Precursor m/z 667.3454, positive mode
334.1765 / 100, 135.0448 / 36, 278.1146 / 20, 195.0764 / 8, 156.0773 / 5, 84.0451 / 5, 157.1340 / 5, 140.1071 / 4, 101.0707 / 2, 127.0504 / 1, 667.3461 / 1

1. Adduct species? [2M+H]+
2. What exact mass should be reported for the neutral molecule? 333.1689
3. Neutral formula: C17H23N3O4
4. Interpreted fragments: 334.1765 C17H24N3O4+; 278.1146 C13H16N3O4+; 135.0448 C8H7O2+
5. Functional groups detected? lactam, urea, benzene ring
6. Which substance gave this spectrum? 1-[(1,3-dioxaindan-5-yl)methyl]-3-(1-tert-butyl-5-oxopyrrolidin-3-yl)urea
7. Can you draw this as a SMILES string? CC(C)(C)N1CC(NC(=O)NCc2ccc3c(c2)OCO3)CC1=O
8. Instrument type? Bruker timsTOF Pro 2
9. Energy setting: stepped 20/40/60 eV
10. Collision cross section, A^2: 251.0
